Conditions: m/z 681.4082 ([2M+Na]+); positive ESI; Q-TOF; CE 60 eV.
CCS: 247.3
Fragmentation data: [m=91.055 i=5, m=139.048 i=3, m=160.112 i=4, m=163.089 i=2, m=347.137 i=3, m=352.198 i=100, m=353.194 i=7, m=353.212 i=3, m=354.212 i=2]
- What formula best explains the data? C19H27N3O2
- Any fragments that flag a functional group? 91.055 = benzyl/tropylium
- Output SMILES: CC(=O)NC1CCCN(C(=O)CN2CCCc3cc(C)ccc32)C1
